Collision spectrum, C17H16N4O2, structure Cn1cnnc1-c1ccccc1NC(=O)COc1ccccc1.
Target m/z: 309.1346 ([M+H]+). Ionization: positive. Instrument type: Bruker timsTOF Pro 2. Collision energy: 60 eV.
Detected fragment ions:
strong (>30%): 77.039
medium (5-30%): 187.098 173.083 158.071 145.071 133.064 132.068 131.062 118.062 117.058 116.050 91.054 79.054
CCS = 169.5
